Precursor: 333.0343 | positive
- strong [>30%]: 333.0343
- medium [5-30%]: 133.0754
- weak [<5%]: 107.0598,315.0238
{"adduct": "[M+H]+", "formula": "C14H13BrN4O", "rdbe": "10", "smiles": "O=C(NC1CN(c2ccccn2)C1)c1cncc(Br)c1", "instrument": "Orbitrap ID-X", "collision_energy": "20% (normalized)"}
